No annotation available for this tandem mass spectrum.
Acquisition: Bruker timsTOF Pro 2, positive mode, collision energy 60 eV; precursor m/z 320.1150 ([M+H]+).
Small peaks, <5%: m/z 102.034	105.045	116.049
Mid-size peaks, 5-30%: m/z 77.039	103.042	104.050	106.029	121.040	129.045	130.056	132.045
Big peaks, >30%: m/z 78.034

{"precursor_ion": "C17H14N5O2+", "fragments": "129.045 C8H5N2+; 105.045 C6H5N2+; 78.034 C5H4N+", "formula": "C17H13N5O2", "smiles": "Cc1noc2nc(C3CC3)cc(-c3nc(-c4ccccn4)no3)c12"}
